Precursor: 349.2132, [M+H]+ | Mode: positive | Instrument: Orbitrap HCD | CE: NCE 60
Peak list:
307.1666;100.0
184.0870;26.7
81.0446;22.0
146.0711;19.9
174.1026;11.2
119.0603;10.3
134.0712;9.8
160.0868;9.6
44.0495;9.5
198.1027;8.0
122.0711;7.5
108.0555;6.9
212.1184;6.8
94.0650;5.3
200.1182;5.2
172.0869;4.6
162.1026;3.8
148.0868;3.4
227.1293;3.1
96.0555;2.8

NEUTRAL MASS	348.2062
PRECURSOR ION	C20H25N6+
FRAGMENTS	307.1666 C17H19N6+, 184.0870 C11H10N3+, 174.1026 C10H12N3+, 160.0868 C9H10N3+, 146.0711 C8H8N3+, 134.0712 C7H8N3+, 119.0603 C7H7N2+, 81.0446 C4H5N2+
NEUTRAL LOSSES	C3H6 (propene) to 307.1666
FORMULA	C20H24N6
RDBE	12
GROUPS	aniline nitrogen; benzene ring; pyrrolidine; imidazole; pyrimidine
SMILES	CC(C)n1c(N2CC3CN(c4ccncn4)CC3C2)nc2ccccc21
NAME	1-(propan-2-yl)-2-[5-(pyrimidin-4-yl)-octahydropyrrolo[3,4-c]pyrrol-2-yl]-1H-1,3-benzodiazole
